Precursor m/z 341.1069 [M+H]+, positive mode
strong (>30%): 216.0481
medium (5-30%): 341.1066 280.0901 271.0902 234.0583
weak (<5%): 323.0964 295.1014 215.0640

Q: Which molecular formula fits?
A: C17H16N4O2S
Q: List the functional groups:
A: amide, benzene ring, thiazole
Q: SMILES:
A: Cc1ccc(Cc2nc(C(=O)NC3(c4ncon4)CC3)cs2)cc1
Q: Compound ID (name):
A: 2-[(4-methylphenyl)methyl]-N-[1-(1,2,4-oxadiazol-3-yl)cyclopropyl]-1,3-thiazole-4-carboxamide
Q: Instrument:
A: Bruker timsTOF Pro 2
Q: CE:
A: 20 eV
Q: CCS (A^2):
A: 182.8
